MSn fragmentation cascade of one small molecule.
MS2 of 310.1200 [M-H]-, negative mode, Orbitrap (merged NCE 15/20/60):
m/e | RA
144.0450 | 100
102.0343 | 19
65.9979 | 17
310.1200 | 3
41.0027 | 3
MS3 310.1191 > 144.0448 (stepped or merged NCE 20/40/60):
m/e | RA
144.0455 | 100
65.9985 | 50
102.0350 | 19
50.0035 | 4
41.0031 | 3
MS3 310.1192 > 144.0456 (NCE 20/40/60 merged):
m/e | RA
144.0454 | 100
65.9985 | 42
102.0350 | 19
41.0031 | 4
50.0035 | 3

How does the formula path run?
C17H16N3O3- -(C8H10N2O2)-> C9H6NO-
C17H16N3O3- -(C8H10N2O2)-> C9H6NO-
Question: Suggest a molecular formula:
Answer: C17H17N3O3
Question: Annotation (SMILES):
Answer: Cc1noc(C)c1CC(=O)NCc1cc(-c2ccccc2)on1
